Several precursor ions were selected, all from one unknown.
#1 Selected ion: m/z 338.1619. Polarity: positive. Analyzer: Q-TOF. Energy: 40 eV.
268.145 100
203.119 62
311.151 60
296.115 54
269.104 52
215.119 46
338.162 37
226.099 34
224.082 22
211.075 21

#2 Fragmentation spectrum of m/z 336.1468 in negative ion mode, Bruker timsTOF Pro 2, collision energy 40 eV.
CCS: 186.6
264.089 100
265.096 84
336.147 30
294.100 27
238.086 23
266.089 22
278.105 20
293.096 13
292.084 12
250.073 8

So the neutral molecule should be 337.1546 from 338.1619 as [M+H]+; 337.1541 from 336.1468 as [M-H]-.
formula: C18H19N5O2
fragments: from the [M-H]- precursor, 294.100 C15H12N5O2-, 292.084 C15H10N5O2-, 278.105 C15H12N5O-, 264.089 C14H10N5O-, 250.073 C13H8N5O-
smiles: CCCN1C(=O)CCc2cc(Nc3ncnc4onc(C)c34)ccc21
